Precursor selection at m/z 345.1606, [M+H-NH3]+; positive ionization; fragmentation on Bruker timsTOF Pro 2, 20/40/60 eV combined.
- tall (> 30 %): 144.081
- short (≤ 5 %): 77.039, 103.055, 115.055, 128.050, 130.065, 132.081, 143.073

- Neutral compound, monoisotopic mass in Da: 361.1790
- Give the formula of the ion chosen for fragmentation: C22H21N2O2+
- Which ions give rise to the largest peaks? 144.081 C10H10N+, 143.073 C10H9N+, 132.081 C9H10N+
- Determine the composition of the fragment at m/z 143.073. C10H9N+
- Neutral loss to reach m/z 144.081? C12H11NO2
- Determine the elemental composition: C22H23N3O2
- Number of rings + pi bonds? 13
- What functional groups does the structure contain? amide; benzene ring; indole
- Predicted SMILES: Cn1cc(CCC(=O)N2Cc3ccccc3CC2C(N)=O)c2ccccc21
